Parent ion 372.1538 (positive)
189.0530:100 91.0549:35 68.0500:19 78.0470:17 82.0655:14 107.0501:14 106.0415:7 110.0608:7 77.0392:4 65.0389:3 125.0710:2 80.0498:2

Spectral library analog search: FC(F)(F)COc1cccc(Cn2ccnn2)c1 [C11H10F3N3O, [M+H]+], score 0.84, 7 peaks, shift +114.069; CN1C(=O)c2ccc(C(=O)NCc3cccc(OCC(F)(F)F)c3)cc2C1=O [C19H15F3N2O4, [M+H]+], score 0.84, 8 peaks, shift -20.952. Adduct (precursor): [M+H]+. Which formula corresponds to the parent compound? C17H20F3N3O3. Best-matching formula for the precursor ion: C17H21F3N3O3+. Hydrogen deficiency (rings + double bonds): 8. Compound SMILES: Cc1noc(C)c1CN(C)C(=O)NCc1cccc(OCC(F)(F)F)c1. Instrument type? Bruker timsTOF Pro 2. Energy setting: 60 eV. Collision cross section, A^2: 171.8.
